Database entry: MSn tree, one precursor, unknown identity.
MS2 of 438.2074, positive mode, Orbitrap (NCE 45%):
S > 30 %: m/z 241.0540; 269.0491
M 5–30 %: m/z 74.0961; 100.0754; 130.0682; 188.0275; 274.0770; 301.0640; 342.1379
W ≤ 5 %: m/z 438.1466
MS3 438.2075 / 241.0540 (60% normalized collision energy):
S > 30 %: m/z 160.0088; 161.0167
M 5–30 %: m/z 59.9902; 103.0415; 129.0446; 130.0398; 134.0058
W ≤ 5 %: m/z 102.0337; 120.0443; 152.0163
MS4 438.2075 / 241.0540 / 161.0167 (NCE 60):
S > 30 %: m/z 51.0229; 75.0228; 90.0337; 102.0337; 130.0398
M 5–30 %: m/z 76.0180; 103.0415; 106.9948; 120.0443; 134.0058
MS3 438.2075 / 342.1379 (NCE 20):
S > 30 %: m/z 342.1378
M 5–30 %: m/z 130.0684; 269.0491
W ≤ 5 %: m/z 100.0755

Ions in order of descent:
C22H28N7OS+, minus C10H19N3O gives C12H9N4S+
C22H28N7OS+, minus C5H8N2 gives C17H20N5OS+
{"adduct": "[M+H]+", "formula": "C22H27N7OS", "smiles": "CCN(CC)C(=O)CSc1nc2ccccc2c2nc(CCn3nc(C)cc3C)nn12"}
